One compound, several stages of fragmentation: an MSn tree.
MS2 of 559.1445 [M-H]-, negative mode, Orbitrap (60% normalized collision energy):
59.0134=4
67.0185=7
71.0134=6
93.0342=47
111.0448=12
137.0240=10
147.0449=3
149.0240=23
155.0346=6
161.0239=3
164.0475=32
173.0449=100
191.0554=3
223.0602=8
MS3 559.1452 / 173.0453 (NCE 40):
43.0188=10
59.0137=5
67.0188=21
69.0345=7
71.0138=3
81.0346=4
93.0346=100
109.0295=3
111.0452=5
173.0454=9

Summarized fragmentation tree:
C27H27O13-, minus C20H18O8 gives C7H9O5-
Formula	C27H28O13
Name	5-O-caffeoyl-4-O-sinapoylquinic acid
Smiles	COc1cc(C=CC(=O)OC2C(O)CC(O)(C(=O)O)CC2OC(=O)C=Cc2ccc(O)c(O)c2)cc(OC)c1O
Main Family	Rubiaceae
